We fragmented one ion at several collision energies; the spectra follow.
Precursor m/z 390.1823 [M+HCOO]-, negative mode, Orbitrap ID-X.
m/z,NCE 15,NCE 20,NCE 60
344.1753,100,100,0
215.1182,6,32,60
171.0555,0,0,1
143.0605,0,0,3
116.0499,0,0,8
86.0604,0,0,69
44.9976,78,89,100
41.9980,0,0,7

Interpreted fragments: 344.1753 C22H22N3O-, 215.1182 C13H15N2O-, 86.0604 C4H8NO-
Write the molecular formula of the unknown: C22H23N3O
Proposed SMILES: CCCC(=O)N(Cc1cccc2[nH]ccc12)Cc1cccc2[nH]ccc12
